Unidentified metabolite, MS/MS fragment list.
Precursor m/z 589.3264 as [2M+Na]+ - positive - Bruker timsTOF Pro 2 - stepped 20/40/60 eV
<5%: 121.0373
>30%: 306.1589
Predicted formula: C17H21N3O
2D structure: c1ccnc2c(CN3CCNC(=O)C3C(C)C)cccc12
